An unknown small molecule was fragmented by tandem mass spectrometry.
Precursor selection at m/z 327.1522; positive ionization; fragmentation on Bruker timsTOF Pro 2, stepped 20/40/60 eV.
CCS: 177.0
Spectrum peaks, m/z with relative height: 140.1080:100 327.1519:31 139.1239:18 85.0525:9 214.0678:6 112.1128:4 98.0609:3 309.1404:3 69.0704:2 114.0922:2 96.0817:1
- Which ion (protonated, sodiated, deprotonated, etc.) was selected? [M+H]+
- What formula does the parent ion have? C16H21F2N2O3+
- what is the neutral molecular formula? C16H20F2N2O3
- Translate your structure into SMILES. O(CC(=O)NCCN1CCCCCC1=O)c1cc(F)ccc1F
- Putative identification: 2-(2,5-difluorophenoxy)-N-[2-(2-oxoazepan-1-yl)ethyl]acetamide
